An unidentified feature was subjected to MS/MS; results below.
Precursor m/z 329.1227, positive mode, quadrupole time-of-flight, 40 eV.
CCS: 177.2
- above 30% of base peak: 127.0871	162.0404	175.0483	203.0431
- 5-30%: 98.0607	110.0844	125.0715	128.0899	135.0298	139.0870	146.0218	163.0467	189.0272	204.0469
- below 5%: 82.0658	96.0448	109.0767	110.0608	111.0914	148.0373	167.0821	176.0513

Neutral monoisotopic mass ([M+H]+): 329.1227 - 1.0073 = 328.1154 Da
Q: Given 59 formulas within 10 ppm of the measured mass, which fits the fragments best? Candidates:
C15H19F2N2O2P +0.6 ppm, 98%
C9H21FN6O2S2 +0.9 ppm, 97%
C14H15F3N4O2 +2.2 ppm, 98%
C12H20N6OS2 +4.3 ppm, 98%
The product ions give C14H15F3N4O2 and C12H20N6OS2 the same support; formula: C14H15F3N4O2 (+2.2 ppm, RDBE 8).
Main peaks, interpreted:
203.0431 C8H6F3N2O+, loss of C6H10N2O
175.0483 C7H6F3N2+, loss of C7H10N2O2
162.0404 C6H5F3N2+, loss of C8H11N2O2
127.0871 C6H11N2O+, loss of C8H5F3N2O
110.0844 C6H10N2+, loss of C8H6F3N2O2
So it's c1(OCC(=O)Nc2cc(C(F)(F)F)ccn2)c(C)nn(C)c1C, which fits C14H15F3N4O2.
